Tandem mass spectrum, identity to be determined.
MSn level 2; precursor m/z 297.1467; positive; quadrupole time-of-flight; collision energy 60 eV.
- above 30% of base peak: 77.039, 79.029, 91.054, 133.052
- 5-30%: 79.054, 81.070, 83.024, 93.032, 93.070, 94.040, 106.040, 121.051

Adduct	[M+H]+
Neutral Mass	296.1386
Fragments	133.052 C6H5N4+, 121.051 C5H5N4+, 91.054 C7H7+, 83.024 C3H3N2O+, 79.029 C4H3N2+
Formula	C15H16N6O
Rdbe	11
Groups	aniline nitrogen; nitrile; pyrrolidine; pyrimidine
Smiles	c1(C#N)cncnc1N1CC2CCCC2(c2nc(C)no2)C1
